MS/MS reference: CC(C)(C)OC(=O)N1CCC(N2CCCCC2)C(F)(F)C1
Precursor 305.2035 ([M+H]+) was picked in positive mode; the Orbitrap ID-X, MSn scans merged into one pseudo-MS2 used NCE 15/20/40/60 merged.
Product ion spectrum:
m/z	53.0385	57.0698	73.0447	84.0807	86.0963	91.0353	100.0556	102.0712	120.0618	205.1511	249.1410	305.2037
Rel. Int.	7	4	24	3	5	6	18	3	19	35	100	12
ann	C4H5+	C4H9+	C4H6F+	C5H10N+	C5H12N+	C4H5F2+	C5H7FN+	C5H9FN+	C5H8F2N+	C10H19F2N2+	C11H19F2N2O2+	C15H27F2N2O2+
